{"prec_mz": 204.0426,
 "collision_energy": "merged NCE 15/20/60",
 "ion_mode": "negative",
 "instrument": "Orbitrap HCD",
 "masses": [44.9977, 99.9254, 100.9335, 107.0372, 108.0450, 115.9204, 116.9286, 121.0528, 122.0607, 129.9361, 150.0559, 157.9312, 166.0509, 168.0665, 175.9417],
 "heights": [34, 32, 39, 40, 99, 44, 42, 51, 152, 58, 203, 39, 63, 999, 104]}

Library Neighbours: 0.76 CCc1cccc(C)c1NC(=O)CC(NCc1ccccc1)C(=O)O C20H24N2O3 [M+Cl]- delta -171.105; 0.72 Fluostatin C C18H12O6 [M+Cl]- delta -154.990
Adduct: [M+Cl]-
Candidate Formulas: C6H13F2NS (-2.8 ppm), C8H11NO3 (-4.1 ppm)
Formula: C8H11NO3
Fragments: 168.0665 C8H10NO3-, 150.0559 C8H8NO2-, 122.0607 C7H8NO-
Rdbe: 4
Class: Pyridoxines
Smiles: Cc1ncc(CO)c(CO)c1O
Name: pyridoxine
